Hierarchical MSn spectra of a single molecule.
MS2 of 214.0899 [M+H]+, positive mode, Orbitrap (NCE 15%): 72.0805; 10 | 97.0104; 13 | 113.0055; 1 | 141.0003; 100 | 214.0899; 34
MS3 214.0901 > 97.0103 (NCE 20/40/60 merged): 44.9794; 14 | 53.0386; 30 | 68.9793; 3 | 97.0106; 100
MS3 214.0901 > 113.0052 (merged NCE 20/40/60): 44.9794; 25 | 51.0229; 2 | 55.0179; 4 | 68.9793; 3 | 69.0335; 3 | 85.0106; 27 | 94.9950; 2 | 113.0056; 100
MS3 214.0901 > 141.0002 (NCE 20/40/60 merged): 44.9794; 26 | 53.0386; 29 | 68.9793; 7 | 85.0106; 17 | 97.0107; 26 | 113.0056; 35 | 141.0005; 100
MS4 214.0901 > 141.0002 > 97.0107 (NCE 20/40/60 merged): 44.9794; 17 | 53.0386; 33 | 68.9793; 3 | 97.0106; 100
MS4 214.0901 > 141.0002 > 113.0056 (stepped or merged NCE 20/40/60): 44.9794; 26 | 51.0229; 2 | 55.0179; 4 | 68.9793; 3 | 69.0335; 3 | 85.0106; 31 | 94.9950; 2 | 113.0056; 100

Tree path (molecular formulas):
C10H16NO2S+ -(C5H11NO2)-> C5H5S+
C10H16NO2S+ -(C5H11NO)-> C5H5OS+
C10H16NO2S+ -(C4H11N)-> C6H5O2S+ -(CO2)-> C5H5S+
C10H16NO2S+ -(C4H11N)-> C6H5O2S+ -(CO)-> C5H5OS+
Formula	C10H15NO2S
Smiles	CCN(CC)Cc1ccc(C(=O)O)s1
